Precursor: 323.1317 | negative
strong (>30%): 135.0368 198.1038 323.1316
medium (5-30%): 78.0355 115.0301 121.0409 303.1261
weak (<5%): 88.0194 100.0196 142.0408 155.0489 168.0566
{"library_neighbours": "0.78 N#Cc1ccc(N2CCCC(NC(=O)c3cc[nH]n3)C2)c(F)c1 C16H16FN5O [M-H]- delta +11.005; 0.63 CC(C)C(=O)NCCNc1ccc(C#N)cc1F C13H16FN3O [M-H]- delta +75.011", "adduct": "[M-H]-", "candidate_formulas": "C18H17FN4O (+1.0 ppm), C20H21ClN2 (-1.1 ppm), C13H23F2N2O3P (-7.6 ppm); 46 CHNOPSFCl formulas within 10 ppm", "formula": "C18H17FN4O", "precursor_ion": "C18H16FN4O-", "fragments": "198.1038 C12H12N3-; 135.0368 C7H4FN2-; 121.0409 C6H5N2O-", "rdbe": "12", "smiles": "N#Cc1ccc(N2CCCC(NC(=O)c3cccnc3)C2)c(F)c1", "instrument": "Bruker timsTOF Pro 2", "collision_energy": "stepped 20/40/60 eV", "ccs": "178.5"}
